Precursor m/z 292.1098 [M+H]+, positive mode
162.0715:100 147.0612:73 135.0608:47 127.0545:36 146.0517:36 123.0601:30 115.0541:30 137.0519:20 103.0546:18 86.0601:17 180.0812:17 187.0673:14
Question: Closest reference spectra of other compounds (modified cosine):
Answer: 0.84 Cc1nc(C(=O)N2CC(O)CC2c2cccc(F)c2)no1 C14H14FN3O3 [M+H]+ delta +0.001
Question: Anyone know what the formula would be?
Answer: C14H14FN3O3
Question: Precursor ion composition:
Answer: C14H15FN3O3+
Question: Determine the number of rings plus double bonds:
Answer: 9
Question: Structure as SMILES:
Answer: Cc1nc(C(=O)N2CC(O)CC2c2ccc(F)cc2)no1
Question: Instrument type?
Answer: Bruker timsTOF Pro 2
Question: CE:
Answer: 40 eV
Question: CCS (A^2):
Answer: 162.2
